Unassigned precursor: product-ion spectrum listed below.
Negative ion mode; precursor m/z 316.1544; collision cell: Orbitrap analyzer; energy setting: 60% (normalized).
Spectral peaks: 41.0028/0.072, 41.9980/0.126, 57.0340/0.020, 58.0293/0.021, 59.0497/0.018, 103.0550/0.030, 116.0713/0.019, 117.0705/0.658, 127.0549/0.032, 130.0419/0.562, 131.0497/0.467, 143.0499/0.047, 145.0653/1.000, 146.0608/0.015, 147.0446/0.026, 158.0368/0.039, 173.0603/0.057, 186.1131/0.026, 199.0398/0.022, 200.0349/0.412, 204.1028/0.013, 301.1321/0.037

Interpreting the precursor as [M-H]- gives M = 316.1544 + 1.0073, i.e. 317.1617 Da.
13 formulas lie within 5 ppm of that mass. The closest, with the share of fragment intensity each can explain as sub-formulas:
C11H20FN7O3 +1.6 ppm, 77%
C16H25F2NOS -2.6 ppm, 86%
C18H23NO4 -3.3 ppm, 93%
Assigning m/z 173.0603 as C11H9O2- works for C18H23NO4; the same peak has no subformula in C16H25F2NOS.
Note: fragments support C18H23NO4 best. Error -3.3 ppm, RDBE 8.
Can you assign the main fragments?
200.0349 C11H6NO3-, loss of C7H16O
145.0653 C10H9O-, loss of C8H13NO3
131.0497 C9H7O-, loss of C9H15NO3
130.0419 C9H6O-, loss of C9H16NO3
117.0705 C9H9-, loss of C9H13NO4
Fragmentation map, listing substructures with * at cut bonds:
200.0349 *C(=O)C1=C(O)C(=O)N(*)C1c1ccccc1
The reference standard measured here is 4-acetyl-3-hydroxy-1-(3-isopropoxypropyl)-5-phenyl-1,5-dihydro-2H-pyrrol-2-one, C18H23NO4, CC(=O)C1=C(O)C(=O)N(CCCOC(C)C)C1c1ccccc1.
